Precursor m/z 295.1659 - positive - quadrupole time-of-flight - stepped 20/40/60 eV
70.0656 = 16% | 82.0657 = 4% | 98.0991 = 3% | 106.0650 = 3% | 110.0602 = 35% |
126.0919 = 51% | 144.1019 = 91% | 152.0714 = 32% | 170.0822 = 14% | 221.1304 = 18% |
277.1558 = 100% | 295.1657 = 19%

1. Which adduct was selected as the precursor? [M+H]+
2. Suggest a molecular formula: C15H22N2O4
3. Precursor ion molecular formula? C15H23N2O4+
4. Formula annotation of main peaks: 277.1558 C15H21N2O3+, 152.0714 C8H10NO2+, 144.1019 C7H14NO2+, 126.0919 C7H12NO+, 110.0602 C6H8NO+
5. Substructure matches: carboxylic acid, amide
6. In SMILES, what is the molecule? Cc1noc(C)c1CCC(=O)N(CC(C)C(=O)O)C1CC1
7. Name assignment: 3-[N-cyclopropyl-3-(3,5-dimethyl-1,2-oxazol-4-yl)propanamido]-2-methylpropanoic acid
